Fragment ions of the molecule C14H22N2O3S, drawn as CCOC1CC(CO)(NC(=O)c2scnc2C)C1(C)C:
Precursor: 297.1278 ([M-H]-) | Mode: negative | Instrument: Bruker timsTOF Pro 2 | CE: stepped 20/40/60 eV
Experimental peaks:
<peaks>
70.997, 17
98.007, 19 [C4H4NS-]
98.025, 3 [C4H4NO2-]
152.071, 55 [C8H10NO2-]
182.015, 6 [C7H6N2O2S-]
197.039, 10 [C8H9N2O2S-]
198.114, 9 [C10H16NO3-]
297.128, 100 [C14H21N2O3S-]
</peaks>
CCS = 172.3
